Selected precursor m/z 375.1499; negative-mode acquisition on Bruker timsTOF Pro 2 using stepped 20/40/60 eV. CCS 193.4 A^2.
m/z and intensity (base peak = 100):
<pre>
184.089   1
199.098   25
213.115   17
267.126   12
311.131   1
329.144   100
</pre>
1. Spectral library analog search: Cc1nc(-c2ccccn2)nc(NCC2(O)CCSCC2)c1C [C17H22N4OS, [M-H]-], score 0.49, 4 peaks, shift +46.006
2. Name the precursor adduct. [M+HCOO]-
3. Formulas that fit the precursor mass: C17H22N4OS (+0.8 ppm), C14H20F6N2 (-4.2 ppm), C13H22N4O6 (-6.8 ppm), C12H28FN2O3PS (-7.7 ppm); 45 CHNOPSFCl formulas within 10 ppm
4. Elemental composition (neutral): C17H22N4OS
5. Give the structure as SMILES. Cc1nc(-c2ccncc2)nc(NCC2(O)CCSCC2)c1C
